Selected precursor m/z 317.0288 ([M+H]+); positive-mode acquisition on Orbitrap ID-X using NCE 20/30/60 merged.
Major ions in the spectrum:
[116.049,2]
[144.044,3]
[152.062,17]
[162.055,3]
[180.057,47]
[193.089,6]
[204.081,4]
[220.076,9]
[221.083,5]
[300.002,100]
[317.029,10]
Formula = C15H13BrN2O
Rdbe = 10
Name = 2-(4-bromophenyl)-2-methyl-2,3-dihydro-4(1H)-quinazolinone
Smiles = CC1(c2ccc(Br)cc2)NC(=O)c2ccccc2N1
